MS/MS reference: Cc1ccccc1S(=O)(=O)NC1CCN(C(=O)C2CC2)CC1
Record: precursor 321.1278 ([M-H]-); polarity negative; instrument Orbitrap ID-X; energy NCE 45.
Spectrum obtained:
MAJOR, >30% | 63.962 [O2S-] / 84.045 [C4H6NO-] / 132.081 [C9H10N-] / 170.028 [C7H8NO2S-] / 253.101 [C12H17N2O2S-] / 321.127 [C16H21N2O3S-]
MODERATE, 5-30% | 155.017 [C7H7O2S-] / 196.043 [C9H10NO2S-]
